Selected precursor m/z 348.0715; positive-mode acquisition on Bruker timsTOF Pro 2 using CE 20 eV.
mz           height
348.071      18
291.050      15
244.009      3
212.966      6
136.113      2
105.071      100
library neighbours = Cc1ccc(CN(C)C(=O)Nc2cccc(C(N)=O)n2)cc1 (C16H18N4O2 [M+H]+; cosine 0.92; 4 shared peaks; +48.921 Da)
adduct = [M+H]+
neutral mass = 347.0633
formula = C16H18BrN3O
fragments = 244.009 C8H11BrN3O+, 212.966 C7H6BrN2O+, 105.071 C8H9+
groups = urea, benzene ring, pyridine, aryl bromide
smiles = Cc1ccc(CN(C)C(=O)Nc2ccc(Br)c(C)n2)cc1
name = 1-(5-bromo-6-methylpyridin-2-yl)-3-methyl-3-[(4-methylphenyl)methyl]urea
